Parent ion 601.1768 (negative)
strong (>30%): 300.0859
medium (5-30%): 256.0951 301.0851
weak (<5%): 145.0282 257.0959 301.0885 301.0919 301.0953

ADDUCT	[2M-H]-
FORMULA	C14H14F3NO3
SMILES	CC1(C(=O)O)CCN(C(=O)c2ccccc2C(F)(F)F)C1
INSTRUMENT	Bruker timsTOF Pro 2
COLLISION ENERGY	20/40 eV combined
CCS	227.9
